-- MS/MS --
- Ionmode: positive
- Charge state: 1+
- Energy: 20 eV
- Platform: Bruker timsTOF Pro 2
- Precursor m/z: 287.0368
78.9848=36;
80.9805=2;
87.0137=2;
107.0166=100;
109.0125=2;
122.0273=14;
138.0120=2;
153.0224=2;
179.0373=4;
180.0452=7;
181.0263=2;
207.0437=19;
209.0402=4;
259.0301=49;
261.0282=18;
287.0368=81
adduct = [M+H]+
formula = C10H11ClN4O2S
smiles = CS(=O)(=O)CCn1nnc(-c2ccc(Cl)cc2)n1
